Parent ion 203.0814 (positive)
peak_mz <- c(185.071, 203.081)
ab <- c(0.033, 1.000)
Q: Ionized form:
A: [M+H]+
Q: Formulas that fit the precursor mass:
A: C11H10N2O2 (-0.5 ppm), C8H14ClF3 (+2.5 ppm), C6H11ClN6 (+3.7 ppm)
Q: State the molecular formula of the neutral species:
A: C11H10N2O2
Q: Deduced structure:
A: Cc1ccccc1-c1cc(C(=O)O)[nH]n1
Q: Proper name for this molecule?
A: 3-(2-methylphenyl)-1H-pyrazole-5-carboxylic acid
Q: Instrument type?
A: Orbitrap ID-X
Q: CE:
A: NCE 20
